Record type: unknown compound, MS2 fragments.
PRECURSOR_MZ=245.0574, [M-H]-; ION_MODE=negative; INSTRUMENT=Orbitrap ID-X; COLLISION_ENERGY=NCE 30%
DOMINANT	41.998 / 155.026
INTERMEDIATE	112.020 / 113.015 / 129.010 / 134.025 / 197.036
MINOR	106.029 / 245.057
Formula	C9H11FN2O5
Name	floxuridine
Smiles	O=c1[nH]c(=O)n(C2CC(O)C(CO)O2)cc1F
